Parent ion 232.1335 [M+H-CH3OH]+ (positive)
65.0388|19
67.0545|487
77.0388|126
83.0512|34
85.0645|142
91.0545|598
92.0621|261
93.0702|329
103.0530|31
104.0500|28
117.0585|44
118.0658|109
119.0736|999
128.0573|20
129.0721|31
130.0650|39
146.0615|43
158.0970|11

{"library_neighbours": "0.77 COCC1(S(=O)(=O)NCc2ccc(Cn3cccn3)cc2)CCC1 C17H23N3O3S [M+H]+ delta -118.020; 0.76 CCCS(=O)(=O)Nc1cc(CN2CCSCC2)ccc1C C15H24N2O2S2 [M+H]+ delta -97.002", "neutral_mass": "263.1521", "formula": "C15H21NO3", "fragments": "119.0736 C8H9N+; 118.0658 C8H8N+; 93.0702 C7H9+; 92.0621 C7H8+; 91.0545 C7H7+; 85.0645 C5H9O+; 77.0388 C6H5+; 67.0545 C5H7+", "diagnostic_ions": "91.0545 = benzyl/tropylium, 77.0388 = phenyl", "smiles": "COCc1ccc(CNC(=O)C2CCOCC2)cc1", "instrument": "Bruker timsTOF Pro 2", "collision_energy": "40 eV", "ccs": "163.9"}
